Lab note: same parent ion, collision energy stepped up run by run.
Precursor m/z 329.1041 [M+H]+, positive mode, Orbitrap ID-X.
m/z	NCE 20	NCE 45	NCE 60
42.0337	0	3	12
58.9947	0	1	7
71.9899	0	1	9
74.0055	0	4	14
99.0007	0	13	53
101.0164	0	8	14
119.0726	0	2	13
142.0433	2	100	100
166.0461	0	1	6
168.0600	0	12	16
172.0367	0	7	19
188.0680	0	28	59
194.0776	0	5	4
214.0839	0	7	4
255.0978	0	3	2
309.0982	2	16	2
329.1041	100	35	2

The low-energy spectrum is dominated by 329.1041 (C14H16F3N4S+), the high-energy spectrum by 142.0433 (C5H8N3S+).
Formula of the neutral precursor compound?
C14H15F3N4S
SMILES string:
Cc1nnc(N2CCN(c3cccc(C(F)(F)F)c3)CC2)s1
